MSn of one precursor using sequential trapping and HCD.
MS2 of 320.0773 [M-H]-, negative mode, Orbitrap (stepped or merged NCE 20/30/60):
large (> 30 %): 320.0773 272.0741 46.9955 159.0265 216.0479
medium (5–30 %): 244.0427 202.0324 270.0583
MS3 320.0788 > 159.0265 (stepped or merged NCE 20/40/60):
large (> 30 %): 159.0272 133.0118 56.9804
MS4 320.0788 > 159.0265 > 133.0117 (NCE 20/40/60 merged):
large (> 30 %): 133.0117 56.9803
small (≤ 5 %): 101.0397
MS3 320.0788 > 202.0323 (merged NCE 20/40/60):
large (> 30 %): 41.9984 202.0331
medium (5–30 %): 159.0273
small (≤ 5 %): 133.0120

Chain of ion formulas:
C16H18NO2S2- -(C6H11NO2S)-> C10H7S- -(C2H2)-> C8H5S-
C16H18NO2S2- -(C5H10OS)-> C11H8NOS-
Question: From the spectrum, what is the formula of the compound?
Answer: C16H19NO2S2
Question: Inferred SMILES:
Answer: CSCCC(O)CNC(=O)c1ccc(-c2ccsc2)cc1
Question: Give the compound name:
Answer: N-[2-hydroxy-4-(methylsulfanyl)butyl]-4-(thiophen-3-yl)benzamide
